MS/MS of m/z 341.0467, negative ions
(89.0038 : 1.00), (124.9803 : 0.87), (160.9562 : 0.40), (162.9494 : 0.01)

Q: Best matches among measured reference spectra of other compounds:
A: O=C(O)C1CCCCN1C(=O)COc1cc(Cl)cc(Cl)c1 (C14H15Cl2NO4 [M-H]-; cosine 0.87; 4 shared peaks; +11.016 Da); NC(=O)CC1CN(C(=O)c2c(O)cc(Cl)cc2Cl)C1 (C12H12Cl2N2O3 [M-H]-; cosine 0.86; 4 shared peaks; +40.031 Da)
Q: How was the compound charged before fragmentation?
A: [M-H]-
Q: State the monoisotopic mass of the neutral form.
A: 342.0538
Q: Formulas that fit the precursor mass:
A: C15H16Cl2N2O3 (+0.5 ppm), C12H12F2N6S2 (+2.0 ppm), C8H17F2O10P (+3.6 ppm), C12H15ClF3N2O2P (+8.2 ppm); 127 CHNOPSFCl formulas within 10 ppm
Q: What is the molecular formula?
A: C15H16Cl2N2O3
Q: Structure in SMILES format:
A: O=C(NCC1CC(=O)N(C2CC2)C1)c1c(O)cc(Cl)cc1Cl
Q: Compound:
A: 2,4-dichloro-N-[(1-cyclopropyl-5-oxopyrrolidin-3-yl)methyl]-6-hydroxybenzamide
Q: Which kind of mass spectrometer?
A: Bruker timsTOF Pro 2
Q: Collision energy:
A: 60 eV
Q: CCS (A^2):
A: 178.8
